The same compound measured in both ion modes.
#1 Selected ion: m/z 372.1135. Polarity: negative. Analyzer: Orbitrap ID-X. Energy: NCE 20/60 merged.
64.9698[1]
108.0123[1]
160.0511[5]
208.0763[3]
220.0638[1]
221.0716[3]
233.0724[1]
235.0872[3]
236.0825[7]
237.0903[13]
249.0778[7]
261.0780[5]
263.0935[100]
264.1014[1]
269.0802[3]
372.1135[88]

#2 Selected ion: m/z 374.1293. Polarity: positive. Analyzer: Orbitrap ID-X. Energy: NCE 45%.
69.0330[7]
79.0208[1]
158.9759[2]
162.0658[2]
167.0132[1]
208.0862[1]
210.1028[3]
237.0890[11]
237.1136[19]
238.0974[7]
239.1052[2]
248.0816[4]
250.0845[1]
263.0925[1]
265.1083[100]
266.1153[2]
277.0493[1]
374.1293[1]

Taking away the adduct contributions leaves 373.1208 from 372.1135 as [M-H]-; 373.1220 from 374.1293 as [M+H]+.
Formula: C17H19N5O3S
Fragments: from the [M-H]- precursor, 263.0935 C15H11N4O-; 249.0778 C14H9N4O-
Smiles: c1ccc(-c2cc3nc4c(c(=O)n3[nH]2)CCN(S(=O)(=O)N(C)C)C4)cc1
Name: N~6~,N~6~-DIMETHYL-9-OXO-2-PHENYL-5,7,8,9-TETRAHYDROPYRAZOLO[1,5-A]PYRIDO[3,4-D]PYRIMIDINE-6(1H)-SULFONAMIDE
